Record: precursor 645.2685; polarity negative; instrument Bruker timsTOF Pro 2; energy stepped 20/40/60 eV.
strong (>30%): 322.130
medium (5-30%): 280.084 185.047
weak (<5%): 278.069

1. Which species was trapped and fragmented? [2M-H]-
2. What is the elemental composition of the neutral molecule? C17H17N5O2
3. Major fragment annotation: 322.130 C17H16N5O2-; 280.084 C14H10N5O2-; 278.069 C14H8N5O2-; 185.047 C9H5N4O-
4. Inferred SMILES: CC(C)Oc1ccc(C(=O)Nc2cccc(-c3nnc[nH]3)c2)cn1
